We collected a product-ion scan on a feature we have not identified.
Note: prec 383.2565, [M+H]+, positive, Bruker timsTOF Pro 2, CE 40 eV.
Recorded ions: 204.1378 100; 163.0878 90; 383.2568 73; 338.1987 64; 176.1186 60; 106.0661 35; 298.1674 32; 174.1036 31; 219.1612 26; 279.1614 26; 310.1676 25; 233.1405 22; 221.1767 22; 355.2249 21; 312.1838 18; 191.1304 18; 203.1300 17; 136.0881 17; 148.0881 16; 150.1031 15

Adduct [M+H]+ -> M = 383.2565 - 1.0073 = 382.2492 Da
At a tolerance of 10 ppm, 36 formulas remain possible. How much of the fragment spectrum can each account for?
C18H31FN6O2 -0.1 ppm, 87%
C19H35N4O2P -1.4 ppm, 96%
C20H35ClN4O -1.9 ppm, 85%
C21H30N6O +2.9 ppm, 100%
C20H34N2O5 +6.4 ppm, 86%
Most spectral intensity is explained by C21H30N6O; it sits at +2.9 ppm with RDBE 10.
Major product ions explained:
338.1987 C19H24N5O+, loss of dimethylamine or ethylamine (C2H7N)
298.1674 C16H20N5O+, loss of C5H11N
219.1612 C12H19N4+, loss of C9H12N2O
176.1186 C10H14N3+, loss of C11H17N3O
174.1036 C10H12N3+, loss of C11H19N3O
163.0878 C9H11N2O+, loss of C12H20N4
106.0661 C7H8N+, loss of C14H23N5O
Which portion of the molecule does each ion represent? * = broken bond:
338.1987 *C1CCN(c2nc(C(=O)N(C)Cc3ccc(C)cn3)nc(C)c2C)C1
219.1612 *c1nc(C)c(C)c(N2CCC(N(C)C)C2)n1
176.1186 *c1nc(C)c(C)c(N2CCC(*)C2)n1
174.1036 *c1nc(C)c(C)c(N2CCC(*)C2)n1
Our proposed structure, Cc1ccc(CN(C)C(=O)c2nc(C)c(C)c(N3CCC(N(C)C)C3)n2)nc1, matches the formula C21H30N6O.
